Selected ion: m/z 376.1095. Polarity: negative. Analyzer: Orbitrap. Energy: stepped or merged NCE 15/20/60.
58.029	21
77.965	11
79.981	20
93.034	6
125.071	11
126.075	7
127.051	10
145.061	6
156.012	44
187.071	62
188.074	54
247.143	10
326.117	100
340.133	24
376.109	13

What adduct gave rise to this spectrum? [M+Cl]-. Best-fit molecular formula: C15H23N3O4S. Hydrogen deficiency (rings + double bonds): 6. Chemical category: Benzene and substituted derivatives / Benzenesulfonamides. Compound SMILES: CCN1CCCC1CNC(=O)c1cc(S(N)(=O)=O)ccc1OC. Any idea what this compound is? Levosulpiride.
